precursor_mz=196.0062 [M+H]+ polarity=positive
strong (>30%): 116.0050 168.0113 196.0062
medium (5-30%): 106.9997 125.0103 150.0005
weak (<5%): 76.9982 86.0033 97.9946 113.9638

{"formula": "C8H5NO3S", "precursor_ion": "C8H6NO3S+", "name": "7-oxo-6H,7H-thieno[2,3-c]pyridine-5-carboxylic acid", "smiles": "O=C(O)c1cc2ccsc2c(=O)[nH]1", "instrument": "Orbitrap ID-X", "collision_energy": "30% (normalized)"}
